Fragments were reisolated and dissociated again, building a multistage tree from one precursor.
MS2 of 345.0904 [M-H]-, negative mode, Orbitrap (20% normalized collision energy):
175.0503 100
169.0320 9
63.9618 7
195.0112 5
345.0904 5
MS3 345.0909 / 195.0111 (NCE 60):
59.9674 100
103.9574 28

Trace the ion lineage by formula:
C17H17N2O4S-, minus C8H10N2O gives C9H7O3S-
- Neutral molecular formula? C17H18N2O4S
- In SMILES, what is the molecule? CC(=O)Nc1cccc(NC(=O)CS(=O)(=O)Cc2ccccc2)c1
